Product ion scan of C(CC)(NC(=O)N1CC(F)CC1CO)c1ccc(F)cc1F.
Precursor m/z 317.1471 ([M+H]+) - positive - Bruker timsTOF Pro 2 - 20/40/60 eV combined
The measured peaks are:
strong (>30%): 84.0811 [C5H10N+] 102.0720 [C5H9FN+] 120.0830 [C5H11FNO+] 127.0363
medium (5-30%): 82.0654 [C5H8N+] 123.0613 248.1452 317.1480 [C15H20F3N2O2+]
weak (<5%): 80.0499 [C5H6N+] 103.0550 [C5H8FO+] 155.0673 276.1400
CCS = 170.8
